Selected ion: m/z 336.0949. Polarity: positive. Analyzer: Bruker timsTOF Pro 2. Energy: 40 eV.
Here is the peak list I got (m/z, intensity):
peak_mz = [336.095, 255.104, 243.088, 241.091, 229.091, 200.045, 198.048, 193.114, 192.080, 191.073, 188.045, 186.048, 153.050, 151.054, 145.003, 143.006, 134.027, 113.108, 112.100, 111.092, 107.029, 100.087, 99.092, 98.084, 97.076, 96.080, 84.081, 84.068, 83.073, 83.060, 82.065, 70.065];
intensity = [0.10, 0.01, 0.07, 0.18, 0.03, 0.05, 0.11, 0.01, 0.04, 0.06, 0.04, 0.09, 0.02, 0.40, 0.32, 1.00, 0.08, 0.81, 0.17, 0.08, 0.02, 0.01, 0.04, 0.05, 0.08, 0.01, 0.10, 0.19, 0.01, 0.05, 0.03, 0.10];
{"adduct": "[M+H]+", "precursor_ion": "C13H20ClFN3O2S+", "formula": "C13H19ClFN3O2S", "groups": "tertiary amine, sulfonamide, benzene ring, piperazine, aryl fluoride, aryl chloride", "smiles": "c1cc(Cl)c(CN2CCN(CCS(N)(=O)=O)CC2)cc1F"}
